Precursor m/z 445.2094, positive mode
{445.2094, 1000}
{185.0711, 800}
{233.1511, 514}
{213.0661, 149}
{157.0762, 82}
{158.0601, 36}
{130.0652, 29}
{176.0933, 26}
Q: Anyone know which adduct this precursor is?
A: [M+H]+
Q: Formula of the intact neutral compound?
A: C23H24N8O2
Q: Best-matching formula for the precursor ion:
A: C23H25N8O2+
Q: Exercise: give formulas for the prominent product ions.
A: 233.1511 C11H17N6+, 213.0661 C12H9N2O2+, 185.0711 C11H9N2O+, 157.0762 C10H9N2+
Q: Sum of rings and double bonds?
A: 16
Q: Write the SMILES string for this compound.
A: Cc1nnc2ccc(N3CCCN(C(=O)Cn4nc(-c5ccccc5)ccc4=O)CC3)nn12
Q: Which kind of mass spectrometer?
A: Orbitrap ID-X
Q: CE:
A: merged NCE 20/45/60
